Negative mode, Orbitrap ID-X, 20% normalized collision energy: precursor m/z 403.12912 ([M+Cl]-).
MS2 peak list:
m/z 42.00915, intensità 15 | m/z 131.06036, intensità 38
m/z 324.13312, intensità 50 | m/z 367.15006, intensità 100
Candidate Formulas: C18H20N6O3 (+0.1 ppm), C18H28N2O2S2 (+1.4 ppm), C15H21FN6O4 (-3.0 ppm); 40 CHNOPSFCl formulas within 5 ppm
Formula: C18H20N6O3
Smiles: C(COC)Oc1cc(C(=O)NCc2nnnn2-c2ccc(C)cc2)ccn1
